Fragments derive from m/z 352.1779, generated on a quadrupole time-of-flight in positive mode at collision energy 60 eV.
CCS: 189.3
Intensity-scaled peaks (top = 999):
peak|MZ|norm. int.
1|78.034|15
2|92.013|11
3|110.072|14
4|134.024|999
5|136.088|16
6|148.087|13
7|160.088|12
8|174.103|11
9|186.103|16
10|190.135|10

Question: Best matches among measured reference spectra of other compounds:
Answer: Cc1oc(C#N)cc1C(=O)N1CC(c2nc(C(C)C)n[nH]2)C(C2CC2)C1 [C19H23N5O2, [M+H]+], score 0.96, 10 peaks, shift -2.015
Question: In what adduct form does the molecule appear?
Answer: [M+H]+
Question: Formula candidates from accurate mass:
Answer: C8H24ClF2N9O2 (-0.9 ppm), C19H21N5O2 (+3.1 ppm), C13H23F2N5O4 (-3.4 ppm), C15H26FNO7 (+3.7 ppm), C12H26FN7S2 (+8.9 ppm); 38 CHNOPSFCl formulas within 10 ppm
Question: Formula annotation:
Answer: C19H21N5O2
Question: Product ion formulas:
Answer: 134.024 C7H4NO2+
Question: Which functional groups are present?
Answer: amide, nitrile, pyrrolidine, furan
Question: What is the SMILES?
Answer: Cc1oc(C#N)cc1C(=O)N1CC(c2nc(C3CC3)n[nH]2)C(C2CC2)C1
